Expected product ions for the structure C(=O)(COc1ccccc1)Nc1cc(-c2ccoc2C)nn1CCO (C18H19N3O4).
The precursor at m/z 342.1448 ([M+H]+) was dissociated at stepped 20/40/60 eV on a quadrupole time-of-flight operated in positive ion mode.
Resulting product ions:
strong (>30%): 342.145 [C18H20N3O4+]
medium (5-30%): 176.082 [C9H10N3O+] 163.075 220.108 [C11H14N3O2+] 77.039 [C6H5+] 134.070 189.090
Collision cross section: 184.9
